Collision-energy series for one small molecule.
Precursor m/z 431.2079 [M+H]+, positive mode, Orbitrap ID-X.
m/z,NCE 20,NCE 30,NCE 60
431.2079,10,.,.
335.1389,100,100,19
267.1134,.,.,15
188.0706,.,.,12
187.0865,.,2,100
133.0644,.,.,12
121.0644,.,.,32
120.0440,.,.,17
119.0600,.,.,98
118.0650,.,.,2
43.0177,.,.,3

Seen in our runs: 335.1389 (C20H19N2O3+) tops the low-energy scan, 187.0865 (C11H11N2O+) tops the high-energy scan.
Fragments	335.1389 C20H19N2O3+, 187.0865 C11H11N2O+, 133.0644 C9H9O+, 121.0644 C8H9O+, 120.0440 C7H6NO+
Formula	C25H26N4O3
Smiles	c1(-c2nc(Cn3nc(C)cc3C)c(C)o2)ccc(NC(=O)Cc2ccc(OC)cc2)cc1
Name	N-(4-{4-[(3,5-dimethyl-1H-pyrazol-1-yl)methyl]-5-methyl-1,3-oxazol-2-yl}phenyl)-2-(4-methoxyphenyl)acetamide
